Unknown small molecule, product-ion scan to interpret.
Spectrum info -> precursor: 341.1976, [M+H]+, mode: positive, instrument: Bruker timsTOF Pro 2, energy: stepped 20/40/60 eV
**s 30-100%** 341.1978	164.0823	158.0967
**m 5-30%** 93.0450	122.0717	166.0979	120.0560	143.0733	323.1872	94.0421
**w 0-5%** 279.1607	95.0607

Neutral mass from [M+H]+: 341.1976 - 1.0073 = 340.1903 Da.
Entry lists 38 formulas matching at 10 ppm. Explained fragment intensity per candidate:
C19H24N4O2 +1.2 ppm, 97%
C14H25ClN8 +3.7 ppm, 92%
C12H21FN10O +5.7 ppm, 92%
With C19H24N4O2, the peak at m/z 323.1872 becomes C19H23N4O+; with C14H25ClN8 it stays unassigned.
Given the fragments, C19H24N4O2 is the most plausible formula (+1.2 ppm; RDBE 10).
Explained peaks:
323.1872 C19H23N4O+, loss of water (H2O)
279.1607 C17H19N4+, loss of C2H6O2
166.0979 C8H12N3O+, loss of C11H13NO
164.0823 C8H10N3O+, loss of C11H15NO
158.0967 C11H12N+, loss of C8H13N3O2
143.0733 C10H9N+, loss of C9H16N3O2
122.0717 C6H8N3+, loss of C13H17NO2
120.0560 C6H6N3+, loss of C13H19NO2
Which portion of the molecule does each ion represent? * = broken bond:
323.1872 *CCN(CC*)c1nccc(C(=O)Nc2cc(CC)ccc2CC)n1
166.0979 *c1ccnc(N2CCOCC2)n1
164.0823 *c1ccnc(N2CCOCC2)n1
Hence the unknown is CCc1ccc(CC)c(NC(=O)c2ccnc(N3CCOCC3)n2)c1, corresponding to C19H24N4O2.
